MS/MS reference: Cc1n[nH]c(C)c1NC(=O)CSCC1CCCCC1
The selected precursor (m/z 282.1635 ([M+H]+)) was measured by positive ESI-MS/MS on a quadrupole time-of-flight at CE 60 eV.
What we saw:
{[69.045,2]; [70.052,5]; [78.034,7]; [80.049,6]; [81.045,2]; [83.061,7]; [93.044,3]; [95.061,92]; [97.040,3]; [97.064,4]; [97.076,7]; [107.061,20]; [109.076,4]; [110.071,15]; [111.079,9]; [112.087,16]; [121.040,11]; [123.043,5]; [124.087,21]; [138.067,100]}
